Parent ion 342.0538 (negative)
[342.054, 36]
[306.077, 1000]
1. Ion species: [M+Cl]-
2. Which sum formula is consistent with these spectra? C16H15F2NOS
3. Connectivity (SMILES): O=C(Nc1ccc(F)c(F)c1)C1(c2cccs2)CCCC1
4. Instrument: Orbitrap ID-X
5. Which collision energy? NCE 15/20/60 merged
